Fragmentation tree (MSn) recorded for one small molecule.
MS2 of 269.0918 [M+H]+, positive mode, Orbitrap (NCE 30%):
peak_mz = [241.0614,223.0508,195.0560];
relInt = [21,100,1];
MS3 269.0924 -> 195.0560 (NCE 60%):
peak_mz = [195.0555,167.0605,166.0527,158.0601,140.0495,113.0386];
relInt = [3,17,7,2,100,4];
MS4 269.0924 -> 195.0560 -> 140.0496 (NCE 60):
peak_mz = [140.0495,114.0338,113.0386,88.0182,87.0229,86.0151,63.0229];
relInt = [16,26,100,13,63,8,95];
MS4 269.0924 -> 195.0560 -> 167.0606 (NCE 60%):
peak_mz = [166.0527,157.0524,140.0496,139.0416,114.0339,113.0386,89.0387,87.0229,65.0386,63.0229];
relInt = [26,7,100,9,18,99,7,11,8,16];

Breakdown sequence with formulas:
C15H13N2O3+ -(C3H6O2)-> C12H7N2O+ -(C2HNO)-> C10H6N+
C15H13N2O3+ -(C3H6O2)-> C12H7N2O+ -(CO)-> C11H7N2+
formula	C15H12N2O3
smiles	C(C)OC(=O)c1c[nH]c2c(ccc3cccnc32)c1=O
